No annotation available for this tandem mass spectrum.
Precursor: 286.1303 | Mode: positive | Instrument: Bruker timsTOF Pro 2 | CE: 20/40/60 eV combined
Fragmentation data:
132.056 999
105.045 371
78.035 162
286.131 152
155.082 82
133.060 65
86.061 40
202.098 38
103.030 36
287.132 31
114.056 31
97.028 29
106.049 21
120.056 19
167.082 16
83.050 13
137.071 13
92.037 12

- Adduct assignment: [M+H]+
- Chemical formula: C14H15N5O2
- double_bond_equivalents: 10
- SMILES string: Cc1noc(C2OCCC2CNc2cccnc2C#N)n1
